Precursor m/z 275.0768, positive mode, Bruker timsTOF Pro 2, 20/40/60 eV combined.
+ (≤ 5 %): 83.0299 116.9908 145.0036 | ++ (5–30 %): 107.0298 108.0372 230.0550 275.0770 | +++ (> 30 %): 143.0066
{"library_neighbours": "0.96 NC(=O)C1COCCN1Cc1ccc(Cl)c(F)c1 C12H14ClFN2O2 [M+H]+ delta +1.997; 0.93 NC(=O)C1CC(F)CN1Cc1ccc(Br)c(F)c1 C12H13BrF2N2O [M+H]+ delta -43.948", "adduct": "[M+H]+", "candidate_formulas": "C12H13ClF2N2O (+3.9 ppm), C9H19FO4S2 (-4.9 ppm), C9H11FN4O5 (-6.7 ppm), C8H14N6OS2 (+9.0 ppm), C8H18O8S (-9.9 ppm); 39 CHNOPSFCl formulas within 10 ppm", "formula": "C12H13ClF2N2O", "precursor_ion": "C12H14ClF2N2O+", "fragments": "230.0550 C11H11ClF2N+; 108.0372 C7H5F+", "smiles": "NC(=O)C1CC(F)CN1Cc1ccc(Cl)c(F)c1"}
